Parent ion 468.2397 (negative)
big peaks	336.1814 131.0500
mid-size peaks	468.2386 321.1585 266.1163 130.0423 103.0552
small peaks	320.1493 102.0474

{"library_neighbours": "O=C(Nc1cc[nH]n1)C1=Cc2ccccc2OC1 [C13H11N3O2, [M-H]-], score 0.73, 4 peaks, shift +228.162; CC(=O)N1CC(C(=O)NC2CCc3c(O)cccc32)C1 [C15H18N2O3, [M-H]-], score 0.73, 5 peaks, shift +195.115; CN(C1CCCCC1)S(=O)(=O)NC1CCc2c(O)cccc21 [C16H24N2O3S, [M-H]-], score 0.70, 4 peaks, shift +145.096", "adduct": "[M-H]-", "formula": "C28H31N5O2", "fragments": "336.1814 C19H22N5O-; 131.0500 C9H7O-; 130.0423 C9H6O-", "class": "Pyrrolopyrimidines", "smiles": "CC1(C)C(=O)N(C2CCc3c(O)cccc32)c2nc(Nc3cccc(CN4CCCC4)c3)ncc21", "instrument": "Orbitrap ID-X, MSn scans merged into one pseudo-MS2", "collision_energy": "NCE 20/30/40/60 merged"}
